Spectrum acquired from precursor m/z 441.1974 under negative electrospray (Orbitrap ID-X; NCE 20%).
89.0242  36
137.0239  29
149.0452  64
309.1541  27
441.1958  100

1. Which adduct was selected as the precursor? [M-H]-
2. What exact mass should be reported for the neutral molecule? 442.2050
3. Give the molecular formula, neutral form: C18H34O12
4. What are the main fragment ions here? 149.0452 C5H9O5-, 137.0239 C7H5O3-, 89.0242 C3H5O3-
5. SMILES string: CC(C)C(O)(CO)CCOC1OC(COC2OCC(O)(CO)C2O)C(O)C(O)C1O
